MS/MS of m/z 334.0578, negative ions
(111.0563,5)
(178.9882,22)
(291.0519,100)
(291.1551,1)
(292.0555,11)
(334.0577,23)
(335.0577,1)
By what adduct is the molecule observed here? [M-H]-. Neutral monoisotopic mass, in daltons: 335.0648. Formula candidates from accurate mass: C13H13ClF3N3O2 (+0.7 ppm), C11H10ClN9O2 (+1.4 ppm), C9H20ClFN3O3PS (+4.5 ppm); 83 CHNOPSFCl formulas within 10 ppm. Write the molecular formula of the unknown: C13H13ClF3N3O2. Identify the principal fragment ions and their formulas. 291.0519 C12H11ClF3N2O-, 178.9882 C7H3ClF3-, 111.0563 C5H7N2O-. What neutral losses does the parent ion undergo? CHNO (isocyanic acid) to 291.0519. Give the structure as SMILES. NC(=O)N1CCC(NC(=O)c2cc(Cl)cc(C(F)(F)F)c2)C1. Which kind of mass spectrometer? Bruker timsTOF Pro 2. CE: stepped 20/40/60 eV. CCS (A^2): 175.3.
